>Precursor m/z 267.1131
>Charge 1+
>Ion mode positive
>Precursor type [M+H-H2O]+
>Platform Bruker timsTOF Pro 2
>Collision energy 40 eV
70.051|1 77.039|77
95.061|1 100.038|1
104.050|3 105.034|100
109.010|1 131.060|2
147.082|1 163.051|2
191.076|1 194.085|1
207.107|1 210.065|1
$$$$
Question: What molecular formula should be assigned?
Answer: C16H16N2O3
Question: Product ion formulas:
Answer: 105.034 C7H5O+; 77.039 C6H5+
Question: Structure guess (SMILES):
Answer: COCC(=O)Nc1ccccc1NC(=O)c1ccccc1
Question: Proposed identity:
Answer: N-[2-(2-methoxyacetamido)phenyl]benzamide
